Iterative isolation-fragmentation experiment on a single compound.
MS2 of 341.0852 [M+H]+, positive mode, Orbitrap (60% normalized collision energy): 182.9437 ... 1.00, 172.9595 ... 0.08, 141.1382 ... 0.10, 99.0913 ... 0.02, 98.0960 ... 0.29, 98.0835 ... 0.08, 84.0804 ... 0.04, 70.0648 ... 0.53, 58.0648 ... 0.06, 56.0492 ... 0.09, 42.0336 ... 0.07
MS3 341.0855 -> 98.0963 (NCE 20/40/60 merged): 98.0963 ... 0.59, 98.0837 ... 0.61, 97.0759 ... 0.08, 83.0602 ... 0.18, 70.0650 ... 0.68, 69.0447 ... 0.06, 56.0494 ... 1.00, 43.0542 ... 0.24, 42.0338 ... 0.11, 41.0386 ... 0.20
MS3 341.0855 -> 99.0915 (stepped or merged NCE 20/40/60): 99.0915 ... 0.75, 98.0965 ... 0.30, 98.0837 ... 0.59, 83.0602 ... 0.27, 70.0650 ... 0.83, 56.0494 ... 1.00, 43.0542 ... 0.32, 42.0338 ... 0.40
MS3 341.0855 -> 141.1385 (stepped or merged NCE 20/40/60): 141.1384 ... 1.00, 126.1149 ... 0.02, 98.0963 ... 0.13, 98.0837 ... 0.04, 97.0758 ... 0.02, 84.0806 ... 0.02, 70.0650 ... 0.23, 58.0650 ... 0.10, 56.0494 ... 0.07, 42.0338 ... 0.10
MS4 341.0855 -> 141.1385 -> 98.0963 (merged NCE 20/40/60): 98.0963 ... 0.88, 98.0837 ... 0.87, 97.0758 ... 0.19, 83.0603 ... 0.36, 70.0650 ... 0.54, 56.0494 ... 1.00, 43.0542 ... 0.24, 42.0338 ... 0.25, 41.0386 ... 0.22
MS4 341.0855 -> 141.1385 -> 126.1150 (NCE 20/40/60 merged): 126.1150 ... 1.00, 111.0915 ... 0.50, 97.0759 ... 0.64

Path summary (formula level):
C15H22BrN2O2+ -(C9H10BrNO2)-> C6H12N+
C15H22BrN2O2+ -(C10H11BrO2)-> C5H11N2+
C15H22BrN2O2+ -(C7H5BrO2)-> C8H17N2+ -(C2H5N)-> C6H12N+
C15H22BrN2O2+ -(C7H5BrO2)-> C8H17N2+ -(CH3)-> C7H14N2+
1. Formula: C15H21BrN2O2
2. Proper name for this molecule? 1-(4-methylpiperazin-1-yl)propan-2-yl 3-bromobenzoate
3. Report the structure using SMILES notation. CC(CN1CCN(C)CC1)OC(=O)c1cccc(Br)c1
